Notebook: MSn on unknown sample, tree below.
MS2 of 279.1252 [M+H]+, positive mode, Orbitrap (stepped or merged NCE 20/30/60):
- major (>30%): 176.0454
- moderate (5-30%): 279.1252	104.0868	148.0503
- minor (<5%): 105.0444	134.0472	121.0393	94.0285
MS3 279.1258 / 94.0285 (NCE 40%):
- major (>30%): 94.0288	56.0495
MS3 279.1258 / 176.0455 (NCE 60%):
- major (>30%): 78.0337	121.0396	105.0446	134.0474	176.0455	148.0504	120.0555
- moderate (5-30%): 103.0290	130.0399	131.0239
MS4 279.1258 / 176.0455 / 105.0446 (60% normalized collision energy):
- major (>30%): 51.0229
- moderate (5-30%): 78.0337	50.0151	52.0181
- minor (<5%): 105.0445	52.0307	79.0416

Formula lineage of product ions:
C13H16FN4O2+, minus C8H12FN3O gives C5H4NO+
C13H16FN4O2+, minus C5H10FN gives C8H6N3O2+, minus C2HNO2 gives C6H5N2+
Question: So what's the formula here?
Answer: C13H15FN4O2
Question: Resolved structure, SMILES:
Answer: O=C1NCc2cc(NC(=O)N3CCCC(F)C3)cnc21
